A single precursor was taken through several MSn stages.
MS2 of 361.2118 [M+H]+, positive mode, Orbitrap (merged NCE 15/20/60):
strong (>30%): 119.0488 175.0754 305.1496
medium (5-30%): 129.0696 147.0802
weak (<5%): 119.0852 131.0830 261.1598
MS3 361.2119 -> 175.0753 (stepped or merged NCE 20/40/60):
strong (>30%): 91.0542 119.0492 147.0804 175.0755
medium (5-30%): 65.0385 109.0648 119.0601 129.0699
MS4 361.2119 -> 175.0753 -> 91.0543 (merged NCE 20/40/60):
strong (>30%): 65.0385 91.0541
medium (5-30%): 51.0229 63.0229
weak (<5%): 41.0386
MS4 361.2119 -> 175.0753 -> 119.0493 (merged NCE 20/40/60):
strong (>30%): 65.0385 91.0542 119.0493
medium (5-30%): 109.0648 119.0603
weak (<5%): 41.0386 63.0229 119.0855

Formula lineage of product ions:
C20H29N2O4+ -(C9H18N2O2)-> C11H11O2+ -(C4H4O2)-> C7H7+
C20H29N2O4+ -(C9H18N2O2)-> C11H11O2+ -(C3H4O)-> C8H7O+
Q: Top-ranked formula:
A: C20H28N2O4
Q: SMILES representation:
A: Cc1ccc(C(=O)CCC(=O)N2CCN(C(=O)OC(C)(C)C)CC2)cc1
